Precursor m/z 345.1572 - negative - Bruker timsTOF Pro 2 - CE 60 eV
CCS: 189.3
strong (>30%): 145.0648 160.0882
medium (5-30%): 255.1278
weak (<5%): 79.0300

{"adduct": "[M-H]-", "neutral_mass": "346.1641", "candidate_formulas": "C17H22N4O4 (+1.1 ppm), C11H28Cl2N6O2 (-1.7 ppm), C19H29Cl2F (+4.2 ppm); 53 CHNOPSFCl formulas within 10 ppm", "formula": "C17H22N4O4", "fragments": "160.0882 C9H10N3-", "smiles": "Cc1nc2c(cc1C(=O)NC1(CC(=O)O)CCOCC1)c(C)nn2C", "name": "2-(4-{1,3,6-trimethyl-1H-pyrazolo[3,4-b]pyridine-5-amido}oxan-4-yl)acetic acid"}
